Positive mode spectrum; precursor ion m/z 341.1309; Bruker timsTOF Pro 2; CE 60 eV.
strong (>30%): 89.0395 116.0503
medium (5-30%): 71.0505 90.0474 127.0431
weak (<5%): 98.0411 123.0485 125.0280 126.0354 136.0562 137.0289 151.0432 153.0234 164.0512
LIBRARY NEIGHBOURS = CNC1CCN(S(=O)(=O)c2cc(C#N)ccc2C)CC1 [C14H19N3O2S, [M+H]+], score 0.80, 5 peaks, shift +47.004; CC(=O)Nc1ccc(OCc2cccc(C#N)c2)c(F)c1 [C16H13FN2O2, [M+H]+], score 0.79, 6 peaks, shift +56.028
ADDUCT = [M+H]+
FORMULA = C19H17FN2O3
FRAGMENTS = 153.0234 C7H4FNO2+; 151.0432 C8H6FNO+; 137.0289 C7H4FNO+; 136.0562 C8H7FN+; 127.0431 C6H6FNO+; 126.0354 C6H5FNO+; 125.0280 C6H4FNO+; 71.0505 C4H7O+
SMILES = N#Cc1cccc(COc2ccc(NC(=O)C3CCCO3)cc2F)c1
